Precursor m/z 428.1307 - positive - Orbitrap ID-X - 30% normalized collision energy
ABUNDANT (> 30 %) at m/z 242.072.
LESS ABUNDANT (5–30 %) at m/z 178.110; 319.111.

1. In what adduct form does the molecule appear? [M+NH4]+
2. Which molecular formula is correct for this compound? C18H22N2O5S2
3. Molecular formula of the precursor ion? C18H26N3O5S2+
4. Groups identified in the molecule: methoxy, aniline nitrogen, sulfonamide, benzene ring
5. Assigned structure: COc1ccc(N2CCCS2(=O)=O)cc1NS(=O)(=O)c1ccc(C)cc1C
